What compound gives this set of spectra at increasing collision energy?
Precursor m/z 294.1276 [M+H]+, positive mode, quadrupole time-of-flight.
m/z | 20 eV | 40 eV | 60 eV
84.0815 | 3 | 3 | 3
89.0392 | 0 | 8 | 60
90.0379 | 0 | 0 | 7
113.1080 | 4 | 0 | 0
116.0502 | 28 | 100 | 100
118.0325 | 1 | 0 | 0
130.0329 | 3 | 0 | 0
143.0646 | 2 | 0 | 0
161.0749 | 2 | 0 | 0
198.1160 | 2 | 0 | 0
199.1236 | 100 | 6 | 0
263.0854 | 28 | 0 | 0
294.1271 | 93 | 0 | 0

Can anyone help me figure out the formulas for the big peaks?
263.0854 C13H15N2O2S+; 116.0502 C8H6N+; 89.0392 C7H5+
Neutral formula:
C14H19N3O2S
Enter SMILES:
CNC1CCCN(S(=O)(=O)Cc2cccc(C#N)c2)C1
